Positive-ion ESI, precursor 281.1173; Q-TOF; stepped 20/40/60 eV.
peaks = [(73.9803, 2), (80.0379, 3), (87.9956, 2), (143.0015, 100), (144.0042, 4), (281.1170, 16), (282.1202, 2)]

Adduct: [M+H]+
Formula: C13H17ClN4O
Smiles: Cn1cc(Cl)c(C(=O)NCC2(C#N)CCCCC2)n1
Name: 4-chloro-N-[(1-cyanocyclohexyl)methyl]-1-methyl-1H-pyrazole-3-carboxamide
